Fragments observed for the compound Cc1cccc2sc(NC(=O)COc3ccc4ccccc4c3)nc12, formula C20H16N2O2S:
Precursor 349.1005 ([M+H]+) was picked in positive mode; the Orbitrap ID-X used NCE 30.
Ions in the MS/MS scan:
strong (>30%): 164.0403 [C8H8N2S+] 165.0480 [C8H9N2S+] 177.0481 [C9H9N2S+] 205.0431 [C10H9N2OS+]
medium (5-30%): 157.0647 [C11H9O+] 185.0596 [C12H9O2+] 206.0509 [C10H10N2OS+] 349.1003 [C20H17N2O2S+]
weak (<5%): 129.0698 [C10H9+] 191.0272 [C9H7N2OS+]
